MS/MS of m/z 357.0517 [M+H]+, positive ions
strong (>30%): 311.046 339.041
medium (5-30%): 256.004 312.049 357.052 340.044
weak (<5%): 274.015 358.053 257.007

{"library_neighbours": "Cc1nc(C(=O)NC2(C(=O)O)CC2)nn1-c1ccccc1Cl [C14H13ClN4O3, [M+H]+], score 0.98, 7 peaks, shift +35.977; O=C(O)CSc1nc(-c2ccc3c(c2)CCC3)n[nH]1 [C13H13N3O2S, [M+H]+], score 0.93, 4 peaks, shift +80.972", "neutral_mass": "356.0442", "candidate_formulas": "C15H11F3N2O3S (+0.5 ppm), C10H14F6N2OS2 (-2.1 ppm), C8H16Cl2F2N4O5 (-6.1 ppm), C12H21Cl2F3S2 (+8.5 ppm); 160 CHNOPSFCl formulas within 10 ppm", "formula": "C15H11F3N2O3S", "precursor_ion": "C15H12F3N2O3S+", "fragments": "339.041 C15H10F3N2O2S+; 311.046 C14H10F3N2OS+; 256.004 C11H5F3NOS+", "smiles": "O=C(NC1(C(=O)O)CC1)c1csc(-c2cccc(C(F)(F)F)c2)n1", "name": "1-{2-[3-(trifluoromethyl)phenyl]-1,3-thiazole-4-amido}cyclopropane-1-carboxylic acid", "instrument": "Bruker timsTOF Pro 2", "collision_energy": "20 eV", "ccs": "179.5"}
